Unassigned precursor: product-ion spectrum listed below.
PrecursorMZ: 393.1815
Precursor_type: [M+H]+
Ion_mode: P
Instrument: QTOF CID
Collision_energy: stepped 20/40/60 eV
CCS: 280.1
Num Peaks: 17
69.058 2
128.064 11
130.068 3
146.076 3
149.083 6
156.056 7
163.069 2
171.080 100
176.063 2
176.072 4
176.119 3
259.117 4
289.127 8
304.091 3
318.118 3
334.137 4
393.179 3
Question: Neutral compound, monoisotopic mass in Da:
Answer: 392.1736
Question: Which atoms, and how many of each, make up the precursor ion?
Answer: C23H25N2O4+
Question: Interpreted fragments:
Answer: 171.080 C12H11O+, 156.056 C11H8O+, 128.064 C10H8+
Question: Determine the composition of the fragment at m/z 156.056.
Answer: C11H8O+
Question: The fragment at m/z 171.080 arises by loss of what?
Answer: C11H14N2O3
Question: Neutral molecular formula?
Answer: C23H24N2O4
Question: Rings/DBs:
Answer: 13
Question: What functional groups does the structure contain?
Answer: amide; methoxy; benzene ring
Question: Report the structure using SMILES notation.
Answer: c1cccc(OCC(=O)NCC(=O)N(C)Cc2ccc3cc(OC)ccc3c2)c1
